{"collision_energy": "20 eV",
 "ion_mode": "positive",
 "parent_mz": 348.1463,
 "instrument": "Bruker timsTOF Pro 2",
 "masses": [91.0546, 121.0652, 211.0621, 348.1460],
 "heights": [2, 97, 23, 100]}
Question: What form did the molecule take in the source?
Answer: [M+H]+
Question: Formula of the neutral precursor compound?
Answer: C19H17N5O2
Question: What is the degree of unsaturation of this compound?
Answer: 14
Question: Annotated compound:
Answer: 4-(5-amino-4-cyano-1H-pyrazol-1-yl)-N-[(3-methoxyphenyl)methyl]benzamide
Question: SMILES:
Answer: COc1cccc(CNC(=O)c2ccc(-n3ncc(C#N)c3N)cc2)c1
